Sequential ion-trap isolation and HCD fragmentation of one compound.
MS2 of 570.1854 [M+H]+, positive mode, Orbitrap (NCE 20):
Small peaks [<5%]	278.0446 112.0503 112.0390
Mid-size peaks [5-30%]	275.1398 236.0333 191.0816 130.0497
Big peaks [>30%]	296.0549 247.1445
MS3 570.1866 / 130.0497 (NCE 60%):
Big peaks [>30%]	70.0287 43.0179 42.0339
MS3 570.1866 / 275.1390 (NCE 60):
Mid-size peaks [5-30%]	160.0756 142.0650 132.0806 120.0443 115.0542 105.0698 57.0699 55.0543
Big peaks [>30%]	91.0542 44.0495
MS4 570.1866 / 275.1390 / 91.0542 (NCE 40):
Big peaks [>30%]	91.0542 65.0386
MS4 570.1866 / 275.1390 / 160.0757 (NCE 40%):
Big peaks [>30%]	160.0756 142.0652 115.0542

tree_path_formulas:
C26H28F4N3O7+, minus C21H20F4N2O4 gives C5H8NO3+
C26H28F4N3O7+, minus C11H9F4NO4 gives C15H19N2O3+, minus C5H9NO2 gives C10H10NO+
{"formula": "C26H27F4N3O7", "smiles": "CC(NC(=O)C(=O)Nc1ccccc1C(C)(C)C)C(=O)NC(CC(=O)O)C(=O)COc1c(F)c(F)cc(F)c1F", "name": "Emricasan"}
